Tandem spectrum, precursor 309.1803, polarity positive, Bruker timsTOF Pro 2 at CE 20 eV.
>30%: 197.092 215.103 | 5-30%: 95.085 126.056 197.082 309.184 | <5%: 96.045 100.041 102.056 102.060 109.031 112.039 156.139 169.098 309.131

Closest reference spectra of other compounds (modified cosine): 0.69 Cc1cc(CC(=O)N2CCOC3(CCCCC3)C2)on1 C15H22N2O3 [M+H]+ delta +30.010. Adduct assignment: [M+H]+. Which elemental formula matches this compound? C16H24N2O4. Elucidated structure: C1OCCN(C(=O)COCc2cc(C)on2)C12CCCCC2.
